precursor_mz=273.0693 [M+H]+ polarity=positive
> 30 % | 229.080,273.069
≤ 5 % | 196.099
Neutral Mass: 272.0619
Formula: C14H12N2O2S
Smiles: Cc1cc(C)c2c(-n3cccc3)c(C(=O)O)sc2n1
Name: 4,6-dimethyl-3-(1H-pyrrol-1-yl)thieno[2,3-b]pyridine-2-carboxylic acid
Instrument: Orbitrap ID-X
Collision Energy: NCE 20
